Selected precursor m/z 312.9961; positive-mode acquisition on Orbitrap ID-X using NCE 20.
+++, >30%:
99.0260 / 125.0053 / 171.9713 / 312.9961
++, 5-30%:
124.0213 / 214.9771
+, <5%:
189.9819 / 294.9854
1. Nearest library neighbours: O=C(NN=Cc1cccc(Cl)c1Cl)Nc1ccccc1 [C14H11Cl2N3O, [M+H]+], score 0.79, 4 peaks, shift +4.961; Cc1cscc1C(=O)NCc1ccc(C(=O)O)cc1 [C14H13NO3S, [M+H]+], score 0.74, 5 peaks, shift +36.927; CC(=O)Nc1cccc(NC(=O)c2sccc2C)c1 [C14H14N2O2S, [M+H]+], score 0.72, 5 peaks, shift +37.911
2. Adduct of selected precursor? [M+H]+
3. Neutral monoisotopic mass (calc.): 311.9891
4. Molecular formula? C13H10Cl2N2OS
5. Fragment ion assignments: 171.9713 C7H4Cl2N+, 125.0053 C6H5OS+, 99.0260 C5H7S+
6. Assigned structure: Cc1ccsc1C(=O)NN=Cc1c(Cl)cccc1Cl
